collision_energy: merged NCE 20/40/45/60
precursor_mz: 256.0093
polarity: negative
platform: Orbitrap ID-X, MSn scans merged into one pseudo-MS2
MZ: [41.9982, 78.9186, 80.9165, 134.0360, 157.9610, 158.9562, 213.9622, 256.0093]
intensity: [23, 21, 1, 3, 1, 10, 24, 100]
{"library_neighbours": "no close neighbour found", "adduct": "[M-H]-", "formula": "C9H12BrN3O", "smiles": "Cc1[nH]nc(C(=O)N2CC(C)C2)c1Br"}
